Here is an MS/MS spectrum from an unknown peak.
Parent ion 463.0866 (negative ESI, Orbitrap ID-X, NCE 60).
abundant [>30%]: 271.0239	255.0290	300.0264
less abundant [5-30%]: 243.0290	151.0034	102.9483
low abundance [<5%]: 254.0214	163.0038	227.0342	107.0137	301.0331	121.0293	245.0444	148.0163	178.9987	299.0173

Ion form [M-H]-; neutral M computed as 463.0866 + 1.0073 = 464.0939.
Searched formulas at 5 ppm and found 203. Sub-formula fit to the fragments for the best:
C18H20N6O5S2 +0.5 ppm, 98%
C18H12N10O6 -0.5 ppm, 98%
C21H20O12 -3.4 ppm, 98%
Candidate C21H20O12 preferred (-3.4 ppm, RDBE 12); candidates such as C18H12N10O6 achieve the same coverage only with more heteroatom kinds.
Sub-formulas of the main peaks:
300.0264 C15H8O7-, loss of C6H11O5
271.0239 C14H7O6-, loss of C7H12O6
255.0290 C14H7O5-, loss of C7H12O7
254.0214 C14H6O5-, loss of C7H13O7
163.0038 C8H3O4-, loss of C13H16O8
151.0034 C7H3O4-, loss of C14H16O8; flavonoid A-ring RDA ion (1,3A-)
107.0137 C6H3O2-, loss of C15H16O10
Classification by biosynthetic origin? Shikimates and Phenylpropanoids; Flavonoids
What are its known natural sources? Hypericum perforatum, Malus pumila and 1008 more
Output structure O=c1c(OC2OC(CO)C(O)C(O)C2O)c(-c2ccc(O)c(O)c2)oc2cc(O)cc(O)c12, formula C21H20O12.
